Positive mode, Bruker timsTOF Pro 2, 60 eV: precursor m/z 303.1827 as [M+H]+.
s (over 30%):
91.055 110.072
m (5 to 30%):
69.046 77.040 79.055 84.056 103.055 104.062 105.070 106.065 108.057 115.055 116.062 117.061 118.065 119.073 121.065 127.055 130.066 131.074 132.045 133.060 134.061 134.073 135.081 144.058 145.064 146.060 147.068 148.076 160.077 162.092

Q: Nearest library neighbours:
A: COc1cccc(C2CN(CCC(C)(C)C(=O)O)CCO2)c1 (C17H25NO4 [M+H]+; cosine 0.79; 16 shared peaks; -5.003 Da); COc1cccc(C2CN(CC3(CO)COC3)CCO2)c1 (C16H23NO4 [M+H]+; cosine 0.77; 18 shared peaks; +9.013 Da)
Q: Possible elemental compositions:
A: C8H24ClFN8O (+2.8 ppm), C10H24F2N4O4 (-3.8 ppm), C16H22N4O2 (+3.8 ppm), C21H22N2 (-9.5 ppm); 18 CHNOPSFCl formulas within 10 ppm
Q: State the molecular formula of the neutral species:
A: C16H22N4O2
Q: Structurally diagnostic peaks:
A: 91.055 = benzyl/tropylium; 77.040 = phenyl
Q: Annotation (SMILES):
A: COc1cccc(C2CN(C(C)c3nc(C)n[nH]3)CCO2)c1
